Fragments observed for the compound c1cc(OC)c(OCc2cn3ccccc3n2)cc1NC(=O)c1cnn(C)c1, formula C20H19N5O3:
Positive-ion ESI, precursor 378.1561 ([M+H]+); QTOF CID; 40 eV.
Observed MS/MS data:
131.061 -> 999 = C8H7N2+, 109.040 -> 165 = C5H5N2O+, 105.045 -> 100, 345.122 -> 37 = C19H15N5O2+
